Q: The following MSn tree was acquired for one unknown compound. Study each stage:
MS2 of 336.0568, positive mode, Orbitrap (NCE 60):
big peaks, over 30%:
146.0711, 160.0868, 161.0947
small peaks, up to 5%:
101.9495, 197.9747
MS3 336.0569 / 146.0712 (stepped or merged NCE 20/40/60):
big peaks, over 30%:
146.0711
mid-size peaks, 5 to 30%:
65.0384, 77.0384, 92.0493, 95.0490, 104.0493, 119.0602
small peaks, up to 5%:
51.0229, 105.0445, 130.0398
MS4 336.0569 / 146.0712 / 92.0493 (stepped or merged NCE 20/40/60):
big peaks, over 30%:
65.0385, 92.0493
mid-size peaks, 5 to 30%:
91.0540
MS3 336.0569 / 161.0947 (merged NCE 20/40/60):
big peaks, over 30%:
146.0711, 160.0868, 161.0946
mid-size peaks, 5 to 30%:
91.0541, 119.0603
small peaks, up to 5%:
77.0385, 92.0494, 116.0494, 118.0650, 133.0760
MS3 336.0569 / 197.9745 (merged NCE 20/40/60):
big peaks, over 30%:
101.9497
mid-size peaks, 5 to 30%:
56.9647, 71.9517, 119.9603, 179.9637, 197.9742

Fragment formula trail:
C15H15ClN3O2S+, minus C7H7ClO2S gives C8H8N3+, minus C2H2N2 gives C6H6N+
C15H15ClN3O2S+, minus C6H4ClO2S gives C9H11N3+
{"adduct": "[M+H]+", "formula": "C15H14ClN3O2S", "smiles": "Cc1cc2nc(NS(=O)(=O)c3ccc(Cl)cc3)[nH]c2cc1C"}
